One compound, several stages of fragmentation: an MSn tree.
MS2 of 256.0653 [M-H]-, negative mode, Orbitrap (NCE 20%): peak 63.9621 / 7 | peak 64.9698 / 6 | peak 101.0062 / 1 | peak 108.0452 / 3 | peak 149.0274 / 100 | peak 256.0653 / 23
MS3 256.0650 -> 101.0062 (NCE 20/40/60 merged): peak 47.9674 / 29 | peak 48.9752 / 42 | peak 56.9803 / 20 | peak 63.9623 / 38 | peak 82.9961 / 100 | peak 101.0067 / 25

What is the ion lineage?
C11H14NO4S- -(C7H9NO3)-> C4H5OS-
Anyone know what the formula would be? C11H15NO4S
Assigned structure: O=S(=O)(CC1CCCO1)Nc1ccccc1O
